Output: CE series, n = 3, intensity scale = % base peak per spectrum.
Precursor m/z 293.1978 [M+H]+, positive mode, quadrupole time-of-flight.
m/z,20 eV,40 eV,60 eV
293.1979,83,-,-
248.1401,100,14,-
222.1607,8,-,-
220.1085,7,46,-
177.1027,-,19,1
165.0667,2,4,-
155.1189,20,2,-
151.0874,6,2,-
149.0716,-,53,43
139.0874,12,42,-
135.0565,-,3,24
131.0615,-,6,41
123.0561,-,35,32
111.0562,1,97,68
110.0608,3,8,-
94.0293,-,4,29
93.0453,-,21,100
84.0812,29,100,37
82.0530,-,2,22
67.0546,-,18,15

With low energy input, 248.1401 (C13H18N3O2+) is the prominent product ion; with high energy input, 93.0453 (C5H5N2+) is.
{"fragments": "248.1401 C13H18N3O2+, 220.1085 C11H14N3O2+, 177.1027 C10H13N2O+, 155.1189 C8H15N2O+, 149.0716 C8H9N2O+, 139.0874 C7H11N2O+, 135.0565 C7H7N2O+, 131.0615 C8H7N2+", "formula": "C15H24N4O2", "smiles": "CCNC(=O)N1CCC(Nc2cccc(OCC)n2)CC1"}
